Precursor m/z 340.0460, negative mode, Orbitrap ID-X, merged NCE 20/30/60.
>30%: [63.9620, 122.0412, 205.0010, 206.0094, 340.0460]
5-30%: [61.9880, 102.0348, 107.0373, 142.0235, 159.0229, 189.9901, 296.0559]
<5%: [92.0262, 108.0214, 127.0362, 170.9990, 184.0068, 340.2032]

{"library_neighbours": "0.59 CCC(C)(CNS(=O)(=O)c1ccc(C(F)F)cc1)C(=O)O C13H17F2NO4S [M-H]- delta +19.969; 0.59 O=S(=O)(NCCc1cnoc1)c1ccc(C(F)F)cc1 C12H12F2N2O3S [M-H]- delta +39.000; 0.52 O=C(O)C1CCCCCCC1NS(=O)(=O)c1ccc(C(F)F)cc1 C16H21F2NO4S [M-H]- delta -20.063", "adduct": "[M-H]-", "formula": "C15H13F2NO4S", "groups": "carboxylic acid, sulfonamide, benzene ring", "smiles": "FC(F)c1ccc(S(=O)(=O)NCc2cccc(C(=O)O)c2)cc1"}
